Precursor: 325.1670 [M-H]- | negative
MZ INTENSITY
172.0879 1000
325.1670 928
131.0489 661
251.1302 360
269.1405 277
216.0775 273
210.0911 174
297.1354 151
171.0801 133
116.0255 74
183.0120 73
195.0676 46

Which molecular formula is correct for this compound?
C18H22N4O2
Label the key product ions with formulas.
251.1302 C15H15N4-, 172.0879 C10H10N3-, 131.0489 C7H5N3-
Substructures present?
amide; pyridine; morpholine; imidazole
Structure, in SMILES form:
O=C(c1ccnc2nc(CC3CC3)[nH]c12)N1CCOCC12CCC2
MS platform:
Orbitrap ID-X, MSn scans merged into one pseudo-MS2
CE:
stepped or merged NCE 20/40/45/60
